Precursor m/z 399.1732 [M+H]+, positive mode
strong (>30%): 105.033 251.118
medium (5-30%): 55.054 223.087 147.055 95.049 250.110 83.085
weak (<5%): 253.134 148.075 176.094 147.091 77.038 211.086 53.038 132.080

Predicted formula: C22H26N2O3S
Precursor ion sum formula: C22H27N2O3S+
Major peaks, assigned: 251.118 C16H15N2O+; 105.033 C7H5O+; 55.054 C4H7+
What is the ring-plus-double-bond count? 11
Propose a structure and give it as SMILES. N1(C(=O)c2ccccc2)CCCc2ccc(NS(=O)(=O)C3CCCCC3)cc21
MS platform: Orbitrap ID-X
Collision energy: NCE 60%
